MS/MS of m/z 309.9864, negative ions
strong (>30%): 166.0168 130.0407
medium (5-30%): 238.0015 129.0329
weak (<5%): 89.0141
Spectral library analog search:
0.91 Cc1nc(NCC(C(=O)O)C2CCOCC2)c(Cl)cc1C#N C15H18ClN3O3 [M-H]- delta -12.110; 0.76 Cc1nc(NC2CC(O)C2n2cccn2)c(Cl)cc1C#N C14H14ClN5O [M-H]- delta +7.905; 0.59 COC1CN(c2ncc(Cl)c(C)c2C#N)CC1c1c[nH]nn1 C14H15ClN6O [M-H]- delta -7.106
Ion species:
[M-H]-
What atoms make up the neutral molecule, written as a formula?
C11H6ClN3O6
Major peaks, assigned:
238.0015 C9H5ClN3O3-, 166.0168 C7H5ClN3-, 130.0407 C7H4N3-, 129.0329 C7H3N3-
What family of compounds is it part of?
Carboxylic acids and derivatives / Amino acids, peptides, and analogues
Common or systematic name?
Lodoxamide
Annotation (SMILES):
N#Cc1cc(NC(=O)C(=O)O)c(Cl)c(NC(=O)C(=O)O)c1
Instrument:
Orbitrap ID-X
Energy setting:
NCE 15/20/60 merged
